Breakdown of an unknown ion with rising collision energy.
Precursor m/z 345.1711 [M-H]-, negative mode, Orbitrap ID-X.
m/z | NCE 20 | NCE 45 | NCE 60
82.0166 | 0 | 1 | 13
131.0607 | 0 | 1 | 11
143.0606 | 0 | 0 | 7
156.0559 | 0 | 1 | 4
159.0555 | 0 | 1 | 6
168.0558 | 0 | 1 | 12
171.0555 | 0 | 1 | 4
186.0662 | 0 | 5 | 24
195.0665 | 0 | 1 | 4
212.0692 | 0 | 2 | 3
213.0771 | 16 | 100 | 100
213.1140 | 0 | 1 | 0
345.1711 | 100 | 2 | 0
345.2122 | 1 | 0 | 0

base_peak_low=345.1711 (C21H21N4O-); base_peak_high=213.0771 (C11H9N4O-)
1. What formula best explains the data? C21H22N4O
2. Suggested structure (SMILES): CC(CCc1ccccc1)N1CC(O)=C(c2nc3ccccc3[nH]2)C1=N
